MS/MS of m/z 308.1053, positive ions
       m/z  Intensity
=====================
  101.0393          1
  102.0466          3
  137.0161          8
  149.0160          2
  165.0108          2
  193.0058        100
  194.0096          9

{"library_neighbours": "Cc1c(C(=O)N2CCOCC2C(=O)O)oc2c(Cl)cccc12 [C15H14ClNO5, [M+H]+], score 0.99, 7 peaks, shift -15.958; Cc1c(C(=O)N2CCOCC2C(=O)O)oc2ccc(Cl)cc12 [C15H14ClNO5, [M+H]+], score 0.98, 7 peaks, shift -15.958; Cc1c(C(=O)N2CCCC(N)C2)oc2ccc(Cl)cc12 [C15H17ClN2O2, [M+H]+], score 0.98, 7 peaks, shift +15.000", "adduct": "[M+H]+", "candidate_formulas": "C9H18ClN7OS (-0.6 ppm), C10H21F3NO2PS (-0.8 ppm), C16H18ClNO3 (+1.6 ppm), C12H19F2N3S2 (-2.7 ppm); 46 CHNOPSFCl formulas within 10 ppm", "formula": "C16H18ClNO3", "precursor_ion": "C16H19ClNO3+", "smiles": "COC1CCN(C(=O)c2oc3ccc(Cl)cc3c2C)CC1", "name": "1-(5-chloro-3-methyl-1-benzofuran-2-carbonyl)-4-methoxypiperidine", "instrument": "Bruker timsTOF Pro 2", "collision_energy": "40 eV", "ccs": "172.0"}
